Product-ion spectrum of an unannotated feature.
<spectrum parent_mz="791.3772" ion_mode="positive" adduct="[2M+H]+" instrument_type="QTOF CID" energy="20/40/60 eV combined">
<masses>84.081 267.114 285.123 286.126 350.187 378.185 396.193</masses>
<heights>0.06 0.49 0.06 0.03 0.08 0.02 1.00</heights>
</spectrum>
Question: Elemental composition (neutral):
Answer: C22H25N3O4
Question: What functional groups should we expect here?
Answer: carboxylic acid, amide, benzene ring, pyridine, piperidine
Question: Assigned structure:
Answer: CC(C)(C(=O)Nc1cccc(C(=O)N2CCCCC2C(=O)O)c1)c1cccnc1
